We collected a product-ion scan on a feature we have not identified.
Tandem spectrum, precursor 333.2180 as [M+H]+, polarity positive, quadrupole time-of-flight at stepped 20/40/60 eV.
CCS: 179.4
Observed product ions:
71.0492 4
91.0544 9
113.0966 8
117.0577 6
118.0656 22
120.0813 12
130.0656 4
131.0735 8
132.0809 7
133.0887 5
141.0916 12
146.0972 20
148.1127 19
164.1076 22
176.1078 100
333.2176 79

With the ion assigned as [M+H]+, the free molecule has mass 333.2180 - 1.0073 = 332.2107.
For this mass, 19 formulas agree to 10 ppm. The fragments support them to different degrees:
C19H28N2O3 +2.2 ppm, 96%
C17H25FN6 -5.3 ppm, 43%
C12H25FN8O2 +6.8 ppm, 43%
C14H26F2N6O -8.7 ppm, 39%
m/z 141.0916 unexplained by C17H25FN6; explained by C19H28N2O3 as C8H13O2+.
Best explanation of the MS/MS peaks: C19H28N2O3 (+2.2 ppm, RDBE 7).
Top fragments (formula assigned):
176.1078 C11H14NO+, loss of C8H15NO2
164.1076 C10H14NO+, loss of C9H15NO2
148.1127 C10H14N+, loss of C9H15NO3
146.0972 C10H12N+, loss of C9H17NO3
118.0656 C8H8N+, loss of C11H21NO3
Record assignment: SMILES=CCC1OCCCC1C(=O)NCc1ccccc1N1CCOCC1; formula=C19H28N2O3
